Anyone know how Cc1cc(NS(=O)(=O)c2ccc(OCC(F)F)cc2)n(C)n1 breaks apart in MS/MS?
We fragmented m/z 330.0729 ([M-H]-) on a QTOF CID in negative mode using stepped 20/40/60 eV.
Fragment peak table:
92.0273:15 95.0493:2 108.0224:15 118.0306:3 130.0302:13 145.0410:21 155.9890:5 186.0676:11 200.0833:2 201.0913:26 265.0530:13 330.0731:100
